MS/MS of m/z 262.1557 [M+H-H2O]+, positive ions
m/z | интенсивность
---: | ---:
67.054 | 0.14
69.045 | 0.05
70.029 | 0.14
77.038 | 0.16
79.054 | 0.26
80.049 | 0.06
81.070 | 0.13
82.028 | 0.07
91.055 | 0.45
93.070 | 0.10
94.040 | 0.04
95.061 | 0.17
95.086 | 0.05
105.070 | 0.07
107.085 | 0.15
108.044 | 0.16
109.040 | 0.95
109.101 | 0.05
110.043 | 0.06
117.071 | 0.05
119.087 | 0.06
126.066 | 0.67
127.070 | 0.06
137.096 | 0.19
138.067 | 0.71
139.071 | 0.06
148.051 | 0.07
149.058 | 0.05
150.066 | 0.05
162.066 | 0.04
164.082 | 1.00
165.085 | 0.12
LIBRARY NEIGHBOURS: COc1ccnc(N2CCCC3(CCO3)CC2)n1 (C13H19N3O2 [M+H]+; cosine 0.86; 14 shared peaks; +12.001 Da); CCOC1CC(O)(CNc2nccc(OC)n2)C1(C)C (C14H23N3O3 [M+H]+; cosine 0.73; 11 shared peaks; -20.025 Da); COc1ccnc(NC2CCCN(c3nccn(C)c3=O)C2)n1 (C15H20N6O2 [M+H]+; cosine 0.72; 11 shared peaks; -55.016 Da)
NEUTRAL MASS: 279.1583
FORMULA: C14H21N3O3
FRAGMENTS: 164.082 C8H10N3O+; 138.067 C6H8N3O+; 137.096 C9H13O+; 126.066 C5H8N3O+; 109.040 C5H5N2O+; 91.055 C7H7+; 79.054 C6H7+; 77.038 C6H5+
SMILES: COc1ccnc(NCC2(C3(O)CCOCC3)CC2)n1
INSTRUMENT: Bruker timsTOF Pro 2
COLLISION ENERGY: 40 eV
CCS: 156.0
